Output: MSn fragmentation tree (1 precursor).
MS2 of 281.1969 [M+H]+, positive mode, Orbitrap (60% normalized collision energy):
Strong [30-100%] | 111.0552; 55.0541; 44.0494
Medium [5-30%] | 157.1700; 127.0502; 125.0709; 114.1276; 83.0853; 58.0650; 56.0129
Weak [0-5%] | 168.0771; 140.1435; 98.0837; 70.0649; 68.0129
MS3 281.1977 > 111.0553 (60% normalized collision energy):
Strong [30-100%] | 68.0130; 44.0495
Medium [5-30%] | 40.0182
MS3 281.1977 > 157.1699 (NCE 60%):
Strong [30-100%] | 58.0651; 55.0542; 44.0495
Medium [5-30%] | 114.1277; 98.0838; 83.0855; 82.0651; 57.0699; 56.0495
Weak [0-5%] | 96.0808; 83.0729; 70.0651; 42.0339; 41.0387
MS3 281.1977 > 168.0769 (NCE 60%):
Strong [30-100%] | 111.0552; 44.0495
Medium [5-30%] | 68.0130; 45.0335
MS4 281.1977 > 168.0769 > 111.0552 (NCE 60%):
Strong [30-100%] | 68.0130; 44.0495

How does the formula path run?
C14H25N4O2+ -(C9H18N2O)-> C5H7N2O+
C14H25N4O2+ -(C5H4N2O2)-> C9H21N2+
C14H25N4O2+ -(C7H15N)-> C7H10N3O2+ -(C2H3NO)-> C5H7N2O+
Formula: C14H24N4O2
Smiles: Cc1nonc1CC(=O)N1CCN(C)CC1CC(C)C
